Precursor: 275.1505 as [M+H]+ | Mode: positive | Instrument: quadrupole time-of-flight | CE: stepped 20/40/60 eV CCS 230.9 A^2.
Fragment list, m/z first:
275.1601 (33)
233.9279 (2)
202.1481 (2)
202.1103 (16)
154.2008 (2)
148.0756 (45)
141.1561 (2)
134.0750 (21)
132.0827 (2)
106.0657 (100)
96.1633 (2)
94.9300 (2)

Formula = C14H18N4O2
Rdbe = 8
Smiles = c1cc(CNc2nnc(C(C)C)o2)ccc1NC(C)=O
